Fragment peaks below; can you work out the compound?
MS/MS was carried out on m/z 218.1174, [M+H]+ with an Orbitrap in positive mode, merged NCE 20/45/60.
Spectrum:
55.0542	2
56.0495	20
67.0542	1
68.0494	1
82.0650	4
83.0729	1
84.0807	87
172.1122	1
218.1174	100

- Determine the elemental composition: C13H15NO2
- Natural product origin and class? Alkaloids > Lysine alkaloids > Quinolizidine alkaloids
- Identify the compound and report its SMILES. O=C1C=C2C=CC3CC2(O1)C1CCCCN31
- Identity: Securinine
- Organisms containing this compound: Flueggea suffruticosa, Flueggea virosa, Margaritaria indica and others
